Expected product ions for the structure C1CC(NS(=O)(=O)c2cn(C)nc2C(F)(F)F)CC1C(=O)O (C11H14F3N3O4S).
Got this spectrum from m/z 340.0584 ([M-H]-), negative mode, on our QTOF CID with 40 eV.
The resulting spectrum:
#m/z (Th);Abundance %
77.9652;12
133.0073;6
149.0327;9
228.0060;100
296.0681;3
340.0582;4
